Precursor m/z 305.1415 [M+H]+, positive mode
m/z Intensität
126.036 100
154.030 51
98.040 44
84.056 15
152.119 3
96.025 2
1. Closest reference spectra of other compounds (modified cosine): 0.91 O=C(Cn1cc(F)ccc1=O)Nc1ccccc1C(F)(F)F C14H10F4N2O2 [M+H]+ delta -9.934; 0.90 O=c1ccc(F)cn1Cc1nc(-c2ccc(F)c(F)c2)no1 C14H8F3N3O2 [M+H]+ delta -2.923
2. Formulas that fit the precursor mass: C17H21ClN2O (-0.1 ppm), C10H20F4N4S (-0.8 ppm), C15H17FN4O2 (+2.2 ppm), C15H20N4OS (-5.1 ppm), C8H14F2N10O (+7.3 ppm); 34 CHNOPSFCl formulas within 10 ppm
3. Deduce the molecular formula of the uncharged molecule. C15H17FN4O2
4. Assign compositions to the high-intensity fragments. 154.030 C7H5FNO2+, 126.036 C6H5FNO+, 98.040 C5H5FN+, 84.056 C3H6N3+
5. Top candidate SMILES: O=C(Cn1cc(F)ccc1=O)Nc1ccnn1C1CCCC1
6. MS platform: Bruker timsTOF Pro 2
7. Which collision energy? 40 eV
8. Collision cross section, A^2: 168.7
